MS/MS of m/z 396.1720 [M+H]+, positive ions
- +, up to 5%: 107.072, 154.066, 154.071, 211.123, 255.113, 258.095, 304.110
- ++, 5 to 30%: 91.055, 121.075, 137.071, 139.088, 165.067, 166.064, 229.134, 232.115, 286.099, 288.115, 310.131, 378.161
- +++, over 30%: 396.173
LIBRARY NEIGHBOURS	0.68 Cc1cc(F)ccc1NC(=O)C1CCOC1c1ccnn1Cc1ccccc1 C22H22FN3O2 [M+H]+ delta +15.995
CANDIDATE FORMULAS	C22H22FN3O3 (+0.5 ppm), C14H26F5N3O2S (-4.7 ppm), C10H28F2N7O3PS (-8.3 ppm), C17H20F3N7O (-8.7 ppm), C14H29F3NO6P (-9.5 ppm); 104 CHNOPSFCl formulas within 10 ppm
FORMULA	C22H22FN3O3
PRECURSOR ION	C22H23FN3O3+
SMILES	COc1ccc(NC(=O)C2CCOC2c2ccnn2Cc2ccccc2)cc1F
INSTRUMENT	Bruker timsTOF Pro 2
COLLISION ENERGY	20 eV
CCS	199.1
